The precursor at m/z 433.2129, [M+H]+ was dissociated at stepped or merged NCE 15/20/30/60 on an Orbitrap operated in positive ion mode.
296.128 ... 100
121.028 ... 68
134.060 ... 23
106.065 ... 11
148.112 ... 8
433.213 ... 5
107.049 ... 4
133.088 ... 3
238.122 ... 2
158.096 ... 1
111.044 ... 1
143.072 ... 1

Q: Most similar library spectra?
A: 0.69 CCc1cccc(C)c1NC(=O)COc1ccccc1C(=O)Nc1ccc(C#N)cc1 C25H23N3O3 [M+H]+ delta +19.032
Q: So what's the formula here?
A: C26H28N2O4
Q: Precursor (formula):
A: C26H29N2O4+
Q: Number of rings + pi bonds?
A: 14
Q: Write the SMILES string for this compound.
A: CCOc1ccccc1NC(=O)c1ccc(OCC(=O)Nc2ccccc2C(C)C)cc1
